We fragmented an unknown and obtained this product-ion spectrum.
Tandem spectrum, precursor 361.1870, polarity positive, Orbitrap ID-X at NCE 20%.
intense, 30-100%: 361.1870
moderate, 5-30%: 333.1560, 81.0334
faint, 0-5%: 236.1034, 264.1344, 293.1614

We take [M+H]+, so the intact neutral weighs 361.1870 - 1.0073 = 360.1797 Da.
Note: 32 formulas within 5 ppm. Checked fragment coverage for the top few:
C18H24N4O4 -0.1 ppm, 100%
C11H24N10O2S -2.0 ppm, 100%
C13H25ClN8O2 +2.3 ppm, 100%
C12H25N8O3P +2.8 ppm, 100%
Result: C18H24N4O4 (-0.1 ppm, RDBE 9). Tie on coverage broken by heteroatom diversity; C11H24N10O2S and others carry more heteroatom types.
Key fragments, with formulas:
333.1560 C16H21N4O4+, loss of ethylene (C2H4)
236.1034 C11H14N3O3+, loss of C7H11NO
81.0334 C5H5O+, loss of C13H20N4O3
Suggested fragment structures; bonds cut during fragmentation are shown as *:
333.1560 *n1c(N2CCCC(C(=O)NCc3ccco3)C2)cc(=O)n(C)c1=O
236.1034 *C(=O)C1CCCN(c2cc(=O)n(C)c(=O)n2*)C1
81.0334 *Cc1ccco1
The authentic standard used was 1-(3-ETHYL-1-METHYL-2,6-DIOXO-1,2,3,6-TETRAHYDROPYRIMIDIN-4-YL)-N-[(FURAN-2-YL)METHYL]PIPERIDINE-3-CARBOXAMIDE, C18H24N4O4, SMILES CCn1c(N2CCCC(C(=O)NCc3ccco3)C2)cc(=O)n(C)c1=O.
